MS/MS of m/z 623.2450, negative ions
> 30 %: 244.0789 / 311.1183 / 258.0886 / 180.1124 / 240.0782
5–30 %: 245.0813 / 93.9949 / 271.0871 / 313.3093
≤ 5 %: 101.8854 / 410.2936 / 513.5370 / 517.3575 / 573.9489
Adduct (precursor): [2M-H]-. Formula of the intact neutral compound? C13H20N4O3S. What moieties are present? nitrile; sulfonamide; pyrazole. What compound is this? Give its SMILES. O=S(=O)(CCCC#N)NC1CCCOC1c1cnn(C)c1. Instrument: Bruker timsTOF Pro 2. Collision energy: 60 eV. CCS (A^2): 233.6.
